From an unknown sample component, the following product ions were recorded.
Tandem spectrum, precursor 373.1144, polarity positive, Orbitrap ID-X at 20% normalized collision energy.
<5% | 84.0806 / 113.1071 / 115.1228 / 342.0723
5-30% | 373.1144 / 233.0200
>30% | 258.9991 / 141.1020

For [M+H]+ the neutral molecule weighs 373.1144 - 1.0073 = 372.1071.
Taking C18H20N4OS2 from the 62 candidates at 5 ppm (-2.0 ppm error, RDBE 11).
With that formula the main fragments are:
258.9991 C12H7N2OS2+, loss of C6H14N2
233.0200 C11H9N2S2+, loss of C7H12N2O
141.1020 C7H13N2O+, loss of C11H8N2S2
113.1071 C6H13N2+, loss of C12H8N2OS2
84.0806 C5H10N+, loss of C13H11N3OS2; tetrahydropyridinium (piperidine type)
Pieces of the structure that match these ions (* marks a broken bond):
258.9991 *C(=O)c1cc2sc(Nc3ccccc3)nc2s1
233.0200 *c1cc2sc(Nc3ccccc3)nc2s1
141.1020 *C(=O)N1CCCC(NC)C1
113.1071 *N1CCCC(NC)C1
It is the C18H20N4OS2 compound drawn as CNC1CCCN(C(=O)c2cc3sc(Nc4ccccc4)nc3s2)C1.
